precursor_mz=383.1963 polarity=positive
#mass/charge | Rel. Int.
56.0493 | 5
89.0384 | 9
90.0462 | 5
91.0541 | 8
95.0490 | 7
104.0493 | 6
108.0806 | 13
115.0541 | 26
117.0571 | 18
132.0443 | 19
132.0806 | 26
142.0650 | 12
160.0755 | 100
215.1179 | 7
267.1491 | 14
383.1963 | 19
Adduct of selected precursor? [M+H]+
Which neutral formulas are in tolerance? C22H26N2O4 (-0.6 ppm), C22H32ClFS (-1.8 ppm), C17H35ClN2OS2 (+2.9 ppm), C16H35N2O2PS2 (+3.3 ppm); 35 CHNOPSFCl formulas within 5 ppm
Q: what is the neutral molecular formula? C22H26N2O4
NP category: Alkaloids > Tryptophan alkaloids > Simple oxindole alkaloids
What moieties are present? ester; lactam; methoxy; tertiary amine; benzene ring; piperidine; pyrrolidine
Annotation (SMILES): C=CC1CN2CCC3(C(=O)Nc4ccccc43)C2CC1C(=COC)C(=O)OC
Reported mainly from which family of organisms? Rubiaceae
Instrument: Orbitrap ID-X, MSn scans merged into one pseudo-MS2
Which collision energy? merged NCE 20/40/45/60
